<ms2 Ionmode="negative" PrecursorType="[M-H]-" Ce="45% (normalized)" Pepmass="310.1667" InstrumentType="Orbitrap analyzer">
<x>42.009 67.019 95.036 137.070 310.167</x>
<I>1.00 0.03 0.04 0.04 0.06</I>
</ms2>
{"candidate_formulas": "C17H29NS2 (-0.5 ppm), C13H26FNO6 (-1.4 ppm), C17H21N5O (-2.0 ppm), C12H21F4N5 (+2.1 ppm); 9 CHNOPSFCl formulas within 5 ppm", "formula": "C17H21N5O"}
